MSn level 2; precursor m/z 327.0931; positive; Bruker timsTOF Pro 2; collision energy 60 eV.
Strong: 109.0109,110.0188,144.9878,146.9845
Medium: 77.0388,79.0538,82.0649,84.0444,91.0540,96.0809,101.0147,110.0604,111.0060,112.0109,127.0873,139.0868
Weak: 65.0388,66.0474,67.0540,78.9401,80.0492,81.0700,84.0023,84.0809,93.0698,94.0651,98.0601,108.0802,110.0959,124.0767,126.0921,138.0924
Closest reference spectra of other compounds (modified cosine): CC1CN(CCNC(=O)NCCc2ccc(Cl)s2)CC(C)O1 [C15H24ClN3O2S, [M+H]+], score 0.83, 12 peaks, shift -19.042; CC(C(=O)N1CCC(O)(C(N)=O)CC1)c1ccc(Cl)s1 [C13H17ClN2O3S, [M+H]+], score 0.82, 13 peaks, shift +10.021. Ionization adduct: [M+H]+. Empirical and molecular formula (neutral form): C15H19ClN2O2S. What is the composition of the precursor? C15H20ClN2O2S+. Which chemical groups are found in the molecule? amide, lactam, piperidine, thiophene, aryl chloride. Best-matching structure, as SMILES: CC(C(=O)N1CCCC2(CNC(=O)C2)C1)c1ccc(Cl)s1.
